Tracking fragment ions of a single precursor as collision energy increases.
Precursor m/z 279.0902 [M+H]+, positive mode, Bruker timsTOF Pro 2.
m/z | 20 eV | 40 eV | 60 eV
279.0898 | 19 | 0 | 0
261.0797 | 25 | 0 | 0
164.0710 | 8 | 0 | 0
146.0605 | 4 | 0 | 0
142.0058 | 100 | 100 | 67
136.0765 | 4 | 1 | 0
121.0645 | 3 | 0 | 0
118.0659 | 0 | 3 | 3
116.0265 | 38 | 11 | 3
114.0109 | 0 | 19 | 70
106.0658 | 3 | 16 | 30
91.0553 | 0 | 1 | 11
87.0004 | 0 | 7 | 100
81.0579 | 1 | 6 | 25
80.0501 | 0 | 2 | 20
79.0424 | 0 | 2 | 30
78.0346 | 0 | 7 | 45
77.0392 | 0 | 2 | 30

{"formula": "C14H15ClN2O2", "smiles": "c1c(Cl)cn(C)c1C(=O)Nc1ccc(CCO)cc1"}
